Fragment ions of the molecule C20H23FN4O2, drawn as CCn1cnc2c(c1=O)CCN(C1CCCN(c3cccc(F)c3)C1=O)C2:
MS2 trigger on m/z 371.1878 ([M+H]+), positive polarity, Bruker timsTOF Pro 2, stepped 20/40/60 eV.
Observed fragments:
mass/charge	intensity (%)
150.067	12
164.087	71
166.103	8
178.098	11
179.106	11
232.145	50
343.194	7
371.189	100
Ion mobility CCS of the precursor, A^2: 192.6
